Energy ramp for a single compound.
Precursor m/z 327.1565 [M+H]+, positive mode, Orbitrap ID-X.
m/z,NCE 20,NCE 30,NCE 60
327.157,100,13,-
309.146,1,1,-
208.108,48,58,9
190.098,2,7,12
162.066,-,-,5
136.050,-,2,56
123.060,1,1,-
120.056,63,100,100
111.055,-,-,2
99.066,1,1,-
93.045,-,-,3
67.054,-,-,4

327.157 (C16H19N6O2+) is most intense at low collision energy but is overtaken by 120.056 (C6H6N3+) at high collision energy.
Fragments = 208.108 C10H14N3O2+, 190.098 C10H12N3O+, 136.050 C6H6N3O+, 120.056 C6H6N3+
Formula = C16H18N6O2
Smiles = O=C(Nc1cc(C2CCCOC2)nn1C)c1nccn2ccnc12
